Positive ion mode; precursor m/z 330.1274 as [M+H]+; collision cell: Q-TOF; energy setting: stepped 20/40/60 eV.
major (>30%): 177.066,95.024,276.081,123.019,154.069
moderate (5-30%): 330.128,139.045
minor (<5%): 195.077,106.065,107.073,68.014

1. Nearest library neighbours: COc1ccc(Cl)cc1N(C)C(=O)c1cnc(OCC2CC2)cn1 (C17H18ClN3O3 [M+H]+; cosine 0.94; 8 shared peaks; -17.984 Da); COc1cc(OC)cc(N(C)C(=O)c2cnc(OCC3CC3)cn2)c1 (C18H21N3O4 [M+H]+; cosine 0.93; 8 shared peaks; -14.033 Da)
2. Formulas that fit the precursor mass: C17H19N3O2S (+1.0 ppm), C8H18F2N7O3P (+7.4 ppm), C17H16FN3O3 (+7.8 ppm); 52 CHNOPSFCl formulas within 10 ppm
3. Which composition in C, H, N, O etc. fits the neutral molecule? C17H19N3O2S
4. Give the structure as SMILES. c1(C(=O)N(C)c2cccc(SC)c2)cnc(OCC2CC2)cn1
5. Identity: 5-(cyclopropylmethoxy)-N-methyl-N-[3-(methylsulfanyl)phenyl]pyrazine-2-carboxamide
